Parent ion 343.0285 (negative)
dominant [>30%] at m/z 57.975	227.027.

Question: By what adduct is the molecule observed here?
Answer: [M+Cl]-
Question: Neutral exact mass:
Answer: 308.0589
Question: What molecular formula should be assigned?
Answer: C12H10ClFN6O
Question: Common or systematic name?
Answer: N~1~-{[5-(3-chloro-4-fluorophenyl)furan-2-yl]methyl}-1H-tetrazole-1,5-diamine
Question: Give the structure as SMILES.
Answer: n1nc(N)n(NCc2ccc(-c3ccc(F)c(Cl)c3)o2)n1
Question: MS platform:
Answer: Orbitrap ID-X
Question: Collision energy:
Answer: stepped or merged NCE 15/20/60
